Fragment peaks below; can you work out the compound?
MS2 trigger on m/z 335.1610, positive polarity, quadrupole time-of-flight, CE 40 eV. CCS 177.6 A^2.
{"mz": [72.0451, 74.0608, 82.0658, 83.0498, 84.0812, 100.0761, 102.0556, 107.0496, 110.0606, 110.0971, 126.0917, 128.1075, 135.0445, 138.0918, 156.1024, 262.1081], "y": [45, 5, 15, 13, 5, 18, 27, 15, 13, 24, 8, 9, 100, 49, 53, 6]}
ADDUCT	[M+H]+
FORMULA	C17H22N2O5
SMILES	CN(C)C(=O)C1CCC(CNC(=O)C2COc3ccccc3O2)O1
